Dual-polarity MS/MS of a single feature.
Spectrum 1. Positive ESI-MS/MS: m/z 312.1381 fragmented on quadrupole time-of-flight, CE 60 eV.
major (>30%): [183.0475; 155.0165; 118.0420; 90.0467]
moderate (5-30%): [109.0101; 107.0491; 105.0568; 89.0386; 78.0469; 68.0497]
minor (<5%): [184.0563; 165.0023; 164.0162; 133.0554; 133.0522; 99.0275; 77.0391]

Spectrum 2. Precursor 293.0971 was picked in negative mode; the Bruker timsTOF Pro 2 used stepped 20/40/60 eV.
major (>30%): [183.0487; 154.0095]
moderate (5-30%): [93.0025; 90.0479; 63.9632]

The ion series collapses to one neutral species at 294.1043 from 312.1381 as [M+NH4]+; 294.1044 from 293.0971 as [M-H]-.
Question: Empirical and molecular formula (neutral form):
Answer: C14H18N2O3S
Question: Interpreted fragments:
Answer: from the [M+NH4]+ precursor, 183.0475 C9H11O2S+, 155.0165 C7H7O2S+, 109.0101 C6H5S+, 90.0467 C7H6+, 89.0386 C7H5+
Question: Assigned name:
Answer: N-(1-cyanopropan-2-yl)-2-[3-(ethanesulfonyl)phenyl]acetamide
Question: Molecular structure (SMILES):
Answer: c1c(CC(=O)NC(C)CC#N)cccc1S(=O)(=O)CC
